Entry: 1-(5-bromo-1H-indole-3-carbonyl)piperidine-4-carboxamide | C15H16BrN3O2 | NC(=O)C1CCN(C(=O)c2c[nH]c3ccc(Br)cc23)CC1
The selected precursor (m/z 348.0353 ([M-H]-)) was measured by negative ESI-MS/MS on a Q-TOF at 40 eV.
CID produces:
# Big peaks (30-100%)
127.0876 [C6H11N2O-] 193.9605 [C8H5BrN-] 348.0342 [C15H15BrN3O2-]
# Mid-size peaks (5-30%)
78.9186 [Br-] 125.0721 [C6H9N2O-] 218.9569 [C9H4BrN2-] 237.9512
# Small peaks (0-5%)
236.9661 [C9H6BrN2O-]
